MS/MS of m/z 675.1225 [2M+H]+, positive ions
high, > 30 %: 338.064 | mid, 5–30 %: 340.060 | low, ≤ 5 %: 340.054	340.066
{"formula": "C14H15N3O3S2", "precursor_ion": "C28H31N6O6S4+", "instrument": "Bruker timsTOF Pro 2", "collision_energy": "20 eV", "ccs": "241.5"}
